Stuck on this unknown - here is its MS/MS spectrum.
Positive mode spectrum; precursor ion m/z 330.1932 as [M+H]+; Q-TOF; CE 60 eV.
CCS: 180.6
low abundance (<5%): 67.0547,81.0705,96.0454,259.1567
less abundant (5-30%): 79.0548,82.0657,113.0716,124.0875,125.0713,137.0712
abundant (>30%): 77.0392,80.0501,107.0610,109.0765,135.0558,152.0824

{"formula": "C17H23N5O2", "smiles": "N(C(=O)c1cc(C)nnc1C)C1CCC(Cc2nnc(CC)o2)C1"}
